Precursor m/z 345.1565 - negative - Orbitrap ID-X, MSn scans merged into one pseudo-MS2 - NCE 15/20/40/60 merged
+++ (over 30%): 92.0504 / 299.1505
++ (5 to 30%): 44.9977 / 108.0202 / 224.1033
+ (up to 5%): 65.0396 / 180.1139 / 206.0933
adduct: [M+HCOO]-
neutral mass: 300.1586
candidate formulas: C12H25FO7 (-0.4 ppm), C16H20N4O2 (-1.1 ppm), C9H20N10S (-3.4 ppm); 15 CHNOPSFCl formulas within 5 ppm
formula: C16H20N4O2
fragments: 299.1505 C16H19N4O2-; 180.1139 C9H14N3O-; 108.0202 C4H2N3O-; 92.0504 C6H6N-
smiles: O=C(Nc1ccccc1)Nc1cnn(CC2CCOCC2)c1
